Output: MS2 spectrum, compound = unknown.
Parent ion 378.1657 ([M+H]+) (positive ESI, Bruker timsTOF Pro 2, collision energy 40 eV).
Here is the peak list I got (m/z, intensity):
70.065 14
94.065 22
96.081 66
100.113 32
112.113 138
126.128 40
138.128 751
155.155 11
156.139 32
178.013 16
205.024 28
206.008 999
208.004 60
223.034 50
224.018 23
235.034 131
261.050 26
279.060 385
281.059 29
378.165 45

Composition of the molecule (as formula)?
C19H24FN3O2S
Tentative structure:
CC1CCN(CC(O)CNC(=O)c2csc(-c3ccc(F)cc3)n2)CC1
